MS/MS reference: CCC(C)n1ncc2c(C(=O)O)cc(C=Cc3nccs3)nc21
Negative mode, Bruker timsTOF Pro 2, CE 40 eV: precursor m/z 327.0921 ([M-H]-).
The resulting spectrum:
226.0348 100
283.1027 93
227.0523 70
198.1032 19
241.0677 18
256.0903 15
198.0260 13
169.0644 8
120.0812 6
194.0708 6
225.0250 4
193.0629 4
212.0293 3
182.0720 3
197.0171 3
Collision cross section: 188.6
